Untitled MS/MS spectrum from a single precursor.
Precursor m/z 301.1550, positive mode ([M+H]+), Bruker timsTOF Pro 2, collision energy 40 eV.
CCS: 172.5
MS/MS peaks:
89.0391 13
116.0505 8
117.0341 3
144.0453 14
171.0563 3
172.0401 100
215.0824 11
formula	C17H20N2O3
smiles	c1(-c2ccc(C(=O)N3CCOCC3(C)CC)cc2)cnco1
